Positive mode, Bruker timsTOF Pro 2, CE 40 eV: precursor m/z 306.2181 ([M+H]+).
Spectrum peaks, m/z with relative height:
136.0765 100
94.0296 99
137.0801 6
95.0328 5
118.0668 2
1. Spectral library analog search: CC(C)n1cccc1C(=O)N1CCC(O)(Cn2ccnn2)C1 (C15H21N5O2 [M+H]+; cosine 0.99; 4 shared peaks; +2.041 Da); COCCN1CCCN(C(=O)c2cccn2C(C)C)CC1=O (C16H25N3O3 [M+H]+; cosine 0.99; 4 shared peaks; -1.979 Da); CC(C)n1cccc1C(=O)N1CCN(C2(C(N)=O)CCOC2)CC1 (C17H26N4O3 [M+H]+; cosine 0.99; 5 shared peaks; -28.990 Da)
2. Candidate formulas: C17H27N3O2 (+1.6 ppm), C14H28FN3O3 (-2.1 ppm), C16H32ClNO2 (-4.4 ppm), C12H28ClN7 (+4.4 ppm), C15H26F3N3 (+9.6 ppm); 9 CHNOPSFCl formulas within 10 ppm
3. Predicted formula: C17H27N3O2
4. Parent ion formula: C17H28N3O2+
5. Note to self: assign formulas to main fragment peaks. 136.0765 C8H10NO+; 94.0296 C5H4NO+
6. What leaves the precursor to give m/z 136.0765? C9H18N2O
7. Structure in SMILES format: CC(C)n1cccc1C(=O)NC1CCC(=O)NC1C(C)(C)C
8. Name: N-[(2S,3R)-2-tert-butyl-6-oxopiperidin-3-yl]-1-(propan-2-yl)-1H-pyrrole-2-carboxamide
